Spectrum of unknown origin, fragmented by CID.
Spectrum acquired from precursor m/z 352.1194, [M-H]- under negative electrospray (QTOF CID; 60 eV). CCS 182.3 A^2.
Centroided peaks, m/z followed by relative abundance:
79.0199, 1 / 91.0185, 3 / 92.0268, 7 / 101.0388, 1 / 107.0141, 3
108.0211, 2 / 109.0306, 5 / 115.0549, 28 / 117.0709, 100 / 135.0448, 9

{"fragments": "135.0448 C8H7O2-; 117.0709 C9H9-; 115.0549 C9H7-", "formula": "C20H19NO5", "rdbe": "12", "groups": "carboxylic acid, amide, benzene ring, pyrrolidine", "smiles": "O=C(O)C1CN(C(=O)c2cccc3c2OCCO3)CC1c1ccccc1", "name": "rac-(3R,4R)-1-(2,3-dihydro-1,4-benzodioxine-5-carbonyl)-4-phenylpyrrolidine-3-carboxylic acid"}
